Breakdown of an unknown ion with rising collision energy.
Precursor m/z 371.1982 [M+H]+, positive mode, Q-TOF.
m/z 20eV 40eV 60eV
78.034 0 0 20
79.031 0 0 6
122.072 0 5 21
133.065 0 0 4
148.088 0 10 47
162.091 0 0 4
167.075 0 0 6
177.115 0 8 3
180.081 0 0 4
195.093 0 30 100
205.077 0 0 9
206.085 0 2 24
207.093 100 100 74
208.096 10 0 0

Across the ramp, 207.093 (C14H11N2+) is the base peak at the low end and 195.093 (C13H11N2+) at the high end.
- For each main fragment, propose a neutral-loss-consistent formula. 207.093 C14H11N2+, 206.085 C14H10N2+, 195.093 C13H11N2+, 148.088 C8H10N3+, 122.072 C6H8N3+, 78.034 C5H4N+
- what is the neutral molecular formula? C22H22N6
- Structure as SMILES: c1ccc(-c2nc3ccccn3c2CN2CCN(c3ncccn3)CC2)cc1
- Compound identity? 2-[4-({2-phenylimidazo[1,2-a]pyridin-3-yl}methyl)piperazin-1-yl]pyrimidine
